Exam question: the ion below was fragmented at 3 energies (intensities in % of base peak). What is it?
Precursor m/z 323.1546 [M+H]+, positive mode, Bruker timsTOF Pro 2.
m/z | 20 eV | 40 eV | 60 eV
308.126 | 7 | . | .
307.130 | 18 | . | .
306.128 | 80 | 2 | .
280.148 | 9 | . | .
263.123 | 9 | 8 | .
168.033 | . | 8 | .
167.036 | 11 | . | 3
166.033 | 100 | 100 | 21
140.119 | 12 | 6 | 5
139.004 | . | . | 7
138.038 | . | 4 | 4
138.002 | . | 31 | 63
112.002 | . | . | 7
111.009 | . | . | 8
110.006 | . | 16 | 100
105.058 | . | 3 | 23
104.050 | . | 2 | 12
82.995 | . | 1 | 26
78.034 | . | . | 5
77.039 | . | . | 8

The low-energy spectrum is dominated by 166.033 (C8H8NOS+), the high-energy spectrum by 110.006 (C5H4NS+).
{"fragments": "306.128 C15H20N3O2S+; 166.033 C8H8NOS+; 140.119 C7H14N3+; 138.002 C6H4NOS+; 110.006 C5H4NS+; 105.058 C7H7N+; 104.050 C7H6N+", "formula": "C15H22N4O2S", "smiles": "CCSc1ccc(C(=O)N2CCCCC2CNC(N)=O)cn1"}
